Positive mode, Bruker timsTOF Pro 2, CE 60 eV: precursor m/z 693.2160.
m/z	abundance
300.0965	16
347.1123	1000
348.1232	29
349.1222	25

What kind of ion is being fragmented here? [2M+H]+. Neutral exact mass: 346.1041. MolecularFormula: C17H13F3N4O.
